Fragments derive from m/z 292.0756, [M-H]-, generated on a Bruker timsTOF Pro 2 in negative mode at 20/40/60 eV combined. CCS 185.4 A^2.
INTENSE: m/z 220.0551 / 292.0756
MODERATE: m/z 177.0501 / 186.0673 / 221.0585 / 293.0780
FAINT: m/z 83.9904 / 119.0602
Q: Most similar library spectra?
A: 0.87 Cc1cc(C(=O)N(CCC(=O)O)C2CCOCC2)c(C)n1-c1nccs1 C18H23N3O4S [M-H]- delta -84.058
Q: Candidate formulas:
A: C13H15N3O3S (-1.8 ppm), C8H13ClFN7O2 (+8.7 ppm), C7H17F2N3O5S (-9.6 ppm); 42 CHNOPSFCl formulas within 10 ppm
Q: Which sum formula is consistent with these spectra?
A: C13H15N3O3S
Q: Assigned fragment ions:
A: 220.0551 C10H10N3OS-; 177.0501 C9H9N2S-; 83.9904 C3H2NS-
Q: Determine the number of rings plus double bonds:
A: 8
Q: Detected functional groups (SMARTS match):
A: carboxylic acid; amide; thiazole
Q: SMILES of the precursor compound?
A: O=C(O)CCNC(=O)c1cc(C)n(-c2nccs2)c1C
